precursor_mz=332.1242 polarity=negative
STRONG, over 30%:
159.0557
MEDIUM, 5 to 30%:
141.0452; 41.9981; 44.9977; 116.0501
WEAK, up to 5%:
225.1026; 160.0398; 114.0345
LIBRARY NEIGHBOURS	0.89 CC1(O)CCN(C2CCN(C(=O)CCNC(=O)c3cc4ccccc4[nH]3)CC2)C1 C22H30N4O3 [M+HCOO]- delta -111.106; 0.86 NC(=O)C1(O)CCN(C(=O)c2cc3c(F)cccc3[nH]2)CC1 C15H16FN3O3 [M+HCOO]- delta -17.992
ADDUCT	[M+HCOO]-
FORMULA	C15H17N3O3
SMILES	NC(=O)C1(O)CCN(C(=O)c2cccc3cc[nH]c23)CC1
NAME	4-hydroxy-1-(1H-indole-7-carbonyl)piperidine-4-carboxamide
INSTRUMENT	Orbitrap ID-X
COLLISION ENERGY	60% (normalized)
